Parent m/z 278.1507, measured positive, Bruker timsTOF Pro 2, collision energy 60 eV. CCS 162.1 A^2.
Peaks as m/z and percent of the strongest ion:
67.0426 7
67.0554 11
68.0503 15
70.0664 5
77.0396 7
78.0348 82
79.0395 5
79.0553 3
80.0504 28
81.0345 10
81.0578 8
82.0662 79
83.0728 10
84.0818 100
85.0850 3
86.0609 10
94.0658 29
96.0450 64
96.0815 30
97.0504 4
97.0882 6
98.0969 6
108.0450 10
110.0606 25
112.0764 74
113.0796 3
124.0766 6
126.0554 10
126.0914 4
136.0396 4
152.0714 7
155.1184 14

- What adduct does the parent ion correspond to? [M+H]+
- What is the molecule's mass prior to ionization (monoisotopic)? 277.1426
- What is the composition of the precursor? C14H20N3O3+
- Are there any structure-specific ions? 84.0818 = tetrahydropyridinium (piperidine type)
- Anyone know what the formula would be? C14H19N3O3
- List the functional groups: amide, pyridine, piperidine
- Structure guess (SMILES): CNC(=O)C1CCCN(C(=O)COc2cccnc2)C1
